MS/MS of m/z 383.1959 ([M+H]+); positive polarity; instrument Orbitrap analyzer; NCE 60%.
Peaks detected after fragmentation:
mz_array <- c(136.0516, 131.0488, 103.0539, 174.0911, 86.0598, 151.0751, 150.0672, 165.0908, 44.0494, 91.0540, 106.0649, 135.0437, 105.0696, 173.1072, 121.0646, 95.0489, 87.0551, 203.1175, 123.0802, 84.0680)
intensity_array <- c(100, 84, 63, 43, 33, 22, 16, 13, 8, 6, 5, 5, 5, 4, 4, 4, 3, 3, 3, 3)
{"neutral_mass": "382.1893", "fragments": "174.0911 C11H12NO+, 165.0908 C10H13O2+, 151.0751 C9H11O2+, 150.0672 C9H10O2+, 136.0516 C8H8O2+, 131.0488 C9H7O+, 103.0539 C8H7+, 86.0598 C4H8NO+", "diagnostic_ions": "91.0540 = benzyl/tropylium", "formula": "C22H26N2O4", "rdbe": "11", "groups": "amide; lactam; methoxy; benzene ring", "smiles": "COc1cccc(CCC(=O)N2CCNC(=O)CC2c2ccccc2)c1OC"}
